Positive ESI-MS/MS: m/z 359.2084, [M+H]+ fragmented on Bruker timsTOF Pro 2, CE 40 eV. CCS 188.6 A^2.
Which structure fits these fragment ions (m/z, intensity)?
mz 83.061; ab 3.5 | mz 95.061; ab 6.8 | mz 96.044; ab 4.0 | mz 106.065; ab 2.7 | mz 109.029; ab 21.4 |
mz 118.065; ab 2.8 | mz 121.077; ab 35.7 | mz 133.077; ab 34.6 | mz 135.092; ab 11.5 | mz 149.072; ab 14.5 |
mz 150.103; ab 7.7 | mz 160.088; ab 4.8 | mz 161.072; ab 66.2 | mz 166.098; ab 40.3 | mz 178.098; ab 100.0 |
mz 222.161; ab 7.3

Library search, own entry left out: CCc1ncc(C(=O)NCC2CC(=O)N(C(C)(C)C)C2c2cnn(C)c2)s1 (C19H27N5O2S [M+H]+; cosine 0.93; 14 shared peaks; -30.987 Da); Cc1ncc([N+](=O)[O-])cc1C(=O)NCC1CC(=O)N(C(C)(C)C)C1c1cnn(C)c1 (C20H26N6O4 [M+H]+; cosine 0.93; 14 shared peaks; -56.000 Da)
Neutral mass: 358.2005
Which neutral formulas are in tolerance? C19H26N4O3 (+1.8 ppm), C14H27ClN8O (+4.2 ppm), C12H31N4O6P (+8.4 ppm); 45 CHNOPSFCl formulas within 10 ppm
Formula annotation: C19H26N4O3
Resolved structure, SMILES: Cc1cc(C(=O)NCC2CC(=O)N(C(C)(C)C)C2c2cnn(C)c2)co1
